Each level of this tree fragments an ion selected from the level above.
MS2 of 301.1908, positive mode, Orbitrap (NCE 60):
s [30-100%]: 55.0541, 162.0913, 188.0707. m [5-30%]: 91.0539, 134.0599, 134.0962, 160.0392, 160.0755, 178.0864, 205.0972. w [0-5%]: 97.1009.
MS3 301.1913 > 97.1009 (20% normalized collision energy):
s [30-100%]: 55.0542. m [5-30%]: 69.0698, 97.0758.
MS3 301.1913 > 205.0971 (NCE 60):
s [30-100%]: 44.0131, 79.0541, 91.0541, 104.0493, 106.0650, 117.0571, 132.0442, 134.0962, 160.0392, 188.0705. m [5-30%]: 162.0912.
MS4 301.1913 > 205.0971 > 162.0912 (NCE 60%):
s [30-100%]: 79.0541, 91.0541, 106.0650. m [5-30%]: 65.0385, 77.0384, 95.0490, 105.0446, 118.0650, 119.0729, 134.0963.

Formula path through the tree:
C18H25N2O2+ -(C11H12N2O2)-> C7H13+
C18H25N2O2+ -(C7H12)-> C11H13N2O2+ -(CHNO)-> C10H12NO+
ADDUCT: [M+H]+
FORMULA: C18H24N2O2
NAME: N-CYCLOHEPTYL-1-ETHYL-2-OXO-2,3-DIHYDRO-1H-INDOLE-5-CARBOXAMIDE
SMILES: C1(NC(=O)c2ccc3c(c2)CC(=O)N3CC)CCCCCC1
